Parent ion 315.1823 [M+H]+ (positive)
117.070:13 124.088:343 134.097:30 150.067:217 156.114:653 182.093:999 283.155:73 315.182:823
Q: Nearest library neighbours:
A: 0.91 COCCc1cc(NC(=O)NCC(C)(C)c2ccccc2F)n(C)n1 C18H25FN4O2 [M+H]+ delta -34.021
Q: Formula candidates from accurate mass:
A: C17H22N4O2 (+2.4 ppm), C13H27FO7 (+3.0 ppm), C14H26ClF3N2 (+4.3 ppm); 28 CHNOPSFCl formulas within 10 ppm
Q: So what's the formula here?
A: C17H22N4O2
Q: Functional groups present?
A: methoxy; urea; benzene ring; pyrazole
Q: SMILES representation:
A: COCCc1cc(NC(=O)NC2Cc3ccccc3C2)n(C)n1
Q: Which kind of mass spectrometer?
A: Bruker timsTOF Pro 2
Q: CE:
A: 20 eV
Q: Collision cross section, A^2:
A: 183.3
